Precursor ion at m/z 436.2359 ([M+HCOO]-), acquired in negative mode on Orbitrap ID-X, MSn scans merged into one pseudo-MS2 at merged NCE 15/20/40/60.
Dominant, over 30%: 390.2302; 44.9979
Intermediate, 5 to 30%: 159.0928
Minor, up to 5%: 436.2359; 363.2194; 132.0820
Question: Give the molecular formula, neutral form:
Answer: C23H29N5O
Question: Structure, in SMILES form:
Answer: c1cc(C(C)(C)C#N)ccc1NC(=O)NC1CCCc2cn(C3CCCC3)nc21
